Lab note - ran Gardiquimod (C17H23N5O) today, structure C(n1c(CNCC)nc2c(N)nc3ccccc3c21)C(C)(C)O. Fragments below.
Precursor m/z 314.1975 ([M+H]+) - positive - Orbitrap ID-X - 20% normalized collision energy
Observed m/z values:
{251.1296(26)|269.1403(32)|314.1982(100)}
